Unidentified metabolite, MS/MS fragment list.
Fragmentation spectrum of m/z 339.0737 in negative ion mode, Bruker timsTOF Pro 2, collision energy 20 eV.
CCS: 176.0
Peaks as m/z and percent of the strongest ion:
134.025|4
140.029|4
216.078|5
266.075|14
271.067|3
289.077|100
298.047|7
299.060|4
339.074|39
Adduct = [M-H]-
Neutral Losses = C2H3N (acetonitrile) to 298.047
Formula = C14H14F2N4O2S
Groups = lactam; benzene ring
Name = 1-[2-(difluoromethoxy)phenyl]-3-[(3-methyl-1,2,4-thiadiazol-5-yl)amino]pyrrolidin-2-one
Smiles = Cc1nsc(NC2CCN(c3ccccc3OC(F)F)C2=O)n1
